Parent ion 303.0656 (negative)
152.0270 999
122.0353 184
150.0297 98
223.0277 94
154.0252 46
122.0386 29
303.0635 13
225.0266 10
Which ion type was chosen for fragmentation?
[M-H]-
Which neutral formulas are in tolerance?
C14H13ClN4O2 (+0.6 ppm), C13H13N4O3P (+1.1 ppm), C13H21O2PS2 (+2.7 ppm), C11H14ClFN4O3 (-3.2 ppm); 70 CHNOPSFCl formulas within 10 ppm
Elemental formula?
C14H13ClN4O2
Unsaturation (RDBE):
10
Can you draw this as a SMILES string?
O=C(NCc1cc[nH]n1)C(=O)N1CCc2c(Cl)cccc21
Compound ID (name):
2-(4-chloro-2,3-dihydro-1H-indol-1-yl)-2-oxo-N-[(1H-pyrazol-3-yl)methyl]acetamide
Which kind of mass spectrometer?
Bruker timsTOF Pro 2
Energy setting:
20 eV
CCS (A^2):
168.6
